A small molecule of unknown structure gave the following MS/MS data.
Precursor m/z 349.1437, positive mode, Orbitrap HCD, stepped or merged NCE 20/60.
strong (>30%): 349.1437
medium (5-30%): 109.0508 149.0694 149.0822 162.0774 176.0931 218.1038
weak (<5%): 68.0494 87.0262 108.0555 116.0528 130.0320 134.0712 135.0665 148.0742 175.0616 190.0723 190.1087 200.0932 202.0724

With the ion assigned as [M+H]+, the free molecule has mass 349.1437 - 1.0073 = 348.1364.
Formula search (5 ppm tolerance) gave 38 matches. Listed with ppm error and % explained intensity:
C15H20N6O2S -1.2 ppm, 100%
C10H21ClN10S +1.2 ppm, 93%
C12H21FN6O3S -4.5 ppm, 73%
Checked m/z 130.0320 again - fits C5H8NOS+ under C15H20N6O2S, nothing fits under C10H21ClN10S.
Most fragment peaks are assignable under C15H20N6O2S, so it is kept (-1.2 ppm, RDBE 9).
How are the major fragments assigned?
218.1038 C10H12N5O+, loss of C5H9NOS
176.0931 C8H10N5+, loss of C7H11NO2S
162.0774 C7H8N5+, loss of C8H13NO2S
149.0694 C6H7N5+, loss of C9H14NO2S
130.0320 C5H8NOS+, loss of C10H13N5O
Suggested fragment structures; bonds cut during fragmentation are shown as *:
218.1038 *C1CN(c2cc(C)nc3ncnn23)CCO1
149.0694 *N(*)c1cc(C)nc2ncnn12
130.0320 *C(=O)N1CCSCC1
These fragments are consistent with 4-{5-methyl-[1,2,4]triazolo[1,5-a]pyrimidin-7-yl}-2-(thiomorpholine-4-carbonyl)morpholine, C15H20N6O2S (n1cnn2c(N3CCOC(C(=O)N4CCSCC4)C3)cc(C)nc12).
